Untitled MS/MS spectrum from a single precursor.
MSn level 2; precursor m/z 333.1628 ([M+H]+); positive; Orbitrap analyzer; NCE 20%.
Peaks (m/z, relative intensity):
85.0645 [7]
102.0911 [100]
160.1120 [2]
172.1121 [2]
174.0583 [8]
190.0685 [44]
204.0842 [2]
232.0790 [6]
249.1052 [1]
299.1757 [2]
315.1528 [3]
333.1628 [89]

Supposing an [M+H]+ ion, M works out to 333.1628 - 1.0073 = 332.1555 Da.
Formula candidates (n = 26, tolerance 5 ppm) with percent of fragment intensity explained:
C8H22F2N8O2S +0.2 ppm, 100%
C18H24N2O2S -1.0 ppm, 100%
C9H26FN6O2PS -1.3 ppm, 100%
Tie-break: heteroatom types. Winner C18H24N2O2S (-1.0 ppm, RDBE 8); runner-up C8H22F2N8O2S needs more element kinds.
Can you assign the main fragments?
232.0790 C13H14NOS+, loss of C5H11NO
190.0685 C11H12NS+, loss of C7H13NO2
174.0583 C7H12NO2S+, loss of C11H13N
102.0911 C5H12NO+, loss of C13H13NOS
85.0645 C5H9O+, loss of C13H16N2OS
Everything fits CCCn1cc(SCC(=O)NCC2CCCO2)c2ccccc21, a C18H24N2O2S molecule.
